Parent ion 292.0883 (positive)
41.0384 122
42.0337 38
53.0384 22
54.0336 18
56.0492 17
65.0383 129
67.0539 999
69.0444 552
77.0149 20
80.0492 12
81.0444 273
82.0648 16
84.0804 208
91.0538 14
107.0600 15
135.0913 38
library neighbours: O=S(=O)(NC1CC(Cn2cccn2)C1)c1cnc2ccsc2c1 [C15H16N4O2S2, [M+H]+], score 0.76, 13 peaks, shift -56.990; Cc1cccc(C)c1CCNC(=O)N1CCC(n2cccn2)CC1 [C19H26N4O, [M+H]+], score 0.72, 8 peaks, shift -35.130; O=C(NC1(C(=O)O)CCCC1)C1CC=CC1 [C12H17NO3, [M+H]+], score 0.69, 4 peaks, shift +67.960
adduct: [M+H]+
formula: C11H18ClN3O2S
rdbe: 4
groups: sulfonamide; pyrazole
smiles: O=S(=O)(CCCCl)NC1CC(Cn2cccn2)C1
instrument: Orbitrap ID-X
collision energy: NCE 60
